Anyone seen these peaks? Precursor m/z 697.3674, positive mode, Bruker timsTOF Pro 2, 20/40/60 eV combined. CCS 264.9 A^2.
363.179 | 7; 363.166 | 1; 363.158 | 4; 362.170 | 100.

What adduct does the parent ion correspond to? [2M+Na]+. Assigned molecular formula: C19H23N5O. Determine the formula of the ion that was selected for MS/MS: C38H46N10NaO2+.
